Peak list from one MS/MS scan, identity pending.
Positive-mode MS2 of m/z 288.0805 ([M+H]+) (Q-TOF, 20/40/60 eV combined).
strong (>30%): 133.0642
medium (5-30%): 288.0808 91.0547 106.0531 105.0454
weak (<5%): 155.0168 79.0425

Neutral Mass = 287.0728
Fragments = 91.0547 C7H7+
Formula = C14H13N3O2S
Smiles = Cc1ccccc1S(=O)(=O)Nc1nc2ccccc2[nH]1
